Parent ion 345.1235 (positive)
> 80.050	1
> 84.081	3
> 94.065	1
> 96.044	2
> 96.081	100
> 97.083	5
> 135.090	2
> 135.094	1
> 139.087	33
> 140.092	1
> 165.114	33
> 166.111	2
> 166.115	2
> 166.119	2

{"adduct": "[M+H]+", "candidate_formulas": "C15H22Cl2N4O (-2.5 ppm), C16H17ClN6O (+2.9 ppm), C15H21ClN2O5 (+6.8 ppm), C18H26Cl2S (+8.7 ppm); 82 CHNOPSFCl formulas within 10 ppm", "formula": "C16H17ClN6O", "smiles": "c1ccc(-c2nnc(CN3CCCC3Cn3cncn3)o2)c(Cl)c1", "instrument": "Bruker timsTOF Pro 2", "collision_energy": "40 eV", "ccs": "180.5"}
